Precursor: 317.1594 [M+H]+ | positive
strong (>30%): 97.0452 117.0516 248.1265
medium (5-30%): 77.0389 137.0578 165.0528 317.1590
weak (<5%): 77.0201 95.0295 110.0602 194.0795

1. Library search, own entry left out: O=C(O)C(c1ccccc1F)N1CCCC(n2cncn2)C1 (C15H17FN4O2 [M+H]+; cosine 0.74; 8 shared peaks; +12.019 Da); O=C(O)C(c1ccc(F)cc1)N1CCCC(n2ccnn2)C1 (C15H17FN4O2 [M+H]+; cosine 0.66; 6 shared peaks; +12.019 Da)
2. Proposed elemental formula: C14H19F3N4O
3. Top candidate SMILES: O=C(N1CCCC(n2ccnn2)C1)C1(C(F)(F)F)CCCC1
4. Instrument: Bruker timsTOF Pro 2
5. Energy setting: stepped 20/40/60 eV
6. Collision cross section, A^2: 165.7
